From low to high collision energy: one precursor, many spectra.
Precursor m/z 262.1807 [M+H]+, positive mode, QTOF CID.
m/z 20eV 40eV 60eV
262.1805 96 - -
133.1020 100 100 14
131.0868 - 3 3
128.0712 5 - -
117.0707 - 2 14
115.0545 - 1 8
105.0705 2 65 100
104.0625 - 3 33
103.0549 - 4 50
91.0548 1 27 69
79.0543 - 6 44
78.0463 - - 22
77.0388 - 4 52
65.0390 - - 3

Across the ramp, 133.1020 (C10H13+) is the base peak at the low end and 105.0705 (C8H9+) at the high end.
Fragments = 133.1020 C10H13+; 117.0707 C9H9+; 105.0705 C8H9+; 104.0625 C8H8+; 103.0549 C8H7+; 91.0548 C7H7+; 79.0543 C6H7+; 78.0463 C6H6+
Formula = C16H23NO2
Name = 1-[(3-propylphenyl)methyl]piperidine-4-carboxylic acid
Smiles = CCCc1cccc(CN2CCC(C(=O)O)CC2)c1
